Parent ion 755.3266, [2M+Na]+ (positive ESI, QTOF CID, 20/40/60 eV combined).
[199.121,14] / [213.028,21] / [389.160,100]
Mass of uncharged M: 366.1692
Composition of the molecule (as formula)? C20H22N4O3
Fragmentation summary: 213.028 C9H6N2NaO3+; 199.121 C11H16N2Na+
Which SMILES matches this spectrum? Cc1ccccc1N1CCN(C(=O)Nc2cc(-c3ccoc3C)on2)CC1
